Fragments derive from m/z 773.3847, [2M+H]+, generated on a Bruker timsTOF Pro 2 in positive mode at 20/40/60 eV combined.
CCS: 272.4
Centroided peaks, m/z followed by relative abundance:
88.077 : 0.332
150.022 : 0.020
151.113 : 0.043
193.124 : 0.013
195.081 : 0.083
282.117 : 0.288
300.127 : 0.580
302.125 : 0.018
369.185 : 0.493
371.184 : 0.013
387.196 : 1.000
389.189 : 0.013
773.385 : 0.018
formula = C18H30N2O5S
name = 2-(3-hydroxyadamantan-1-yl)-N-[2-(morpholine-4-sulfonyl)ethyl]acetamide
smiles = O=C(CC12CC3CC(CC(O)(C3)C1)C2)NCCS(=O)(=O)N1CCOCC1
